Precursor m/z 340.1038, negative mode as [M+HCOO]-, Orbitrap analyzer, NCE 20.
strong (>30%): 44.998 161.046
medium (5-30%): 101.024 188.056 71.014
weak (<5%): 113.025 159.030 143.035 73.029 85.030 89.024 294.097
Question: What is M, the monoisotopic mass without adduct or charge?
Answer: 295.1056
Question: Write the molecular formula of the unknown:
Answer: C14H17NO6
Question: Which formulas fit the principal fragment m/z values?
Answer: 188.056 C7H10NO5-; 161.046 C6H9O5-; 101.024 C4H5O3-; 71.014 C3H3O2-; 44.998 CHO2-
Question: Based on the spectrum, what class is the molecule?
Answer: Organooxygen compounds / Carbohydrates and carbohydrate conjugates
Question: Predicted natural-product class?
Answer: Amino acids and Peptides / Amino acid glycosides
Question: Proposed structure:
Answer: c1ccccc1C(C#N)OC1OC(CO)C(O)C(O)C1O
Question: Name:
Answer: Prulaurasin
Question: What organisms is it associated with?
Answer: Passiflora edulis, Sambucus nigra, Perilla frutescens and others
